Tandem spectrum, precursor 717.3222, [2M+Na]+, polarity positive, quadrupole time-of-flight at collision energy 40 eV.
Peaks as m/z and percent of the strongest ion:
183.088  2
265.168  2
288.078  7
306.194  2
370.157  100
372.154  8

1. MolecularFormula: C18H25N3O2S
2. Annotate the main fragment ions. 288.078 C12H15N3NaO2S+
3. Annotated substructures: sulfone; benzene ring
4. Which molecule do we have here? 4-cyclohexyl-3-[(3,5-dimethylphenyl)methanesulfonyl]-5-methyl-4H-1,2,4-triazole
5. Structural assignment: O=S(=O)(Cc1cc(C)cc(C)c1)c1nnc(C)n1C1CCCCC1
